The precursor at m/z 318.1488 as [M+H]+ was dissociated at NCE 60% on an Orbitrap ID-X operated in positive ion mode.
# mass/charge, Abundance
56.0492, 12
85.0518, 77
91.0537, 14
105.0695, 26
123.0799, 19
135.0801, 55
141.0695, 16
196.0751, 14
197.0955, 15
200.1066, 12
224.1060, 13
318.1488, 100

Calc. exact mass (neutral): 317.1427. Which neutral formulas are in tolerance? C12H25ClFNO5 (+3.1 ppm), C11H25FNO6P (+3.7 ppm), C18H20FNO3 (-3.8 ppm), C14H16FN7O (+4.7 ppm); 21 CHNOPSFCl formulas within 5 ppm. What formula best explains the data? C18H20FNO3. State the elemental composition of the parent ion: C18H21FNO3+. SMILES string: Cc1cc(C)cc(OCC(=O)NCCOc2ccc(F)cc2)c1.
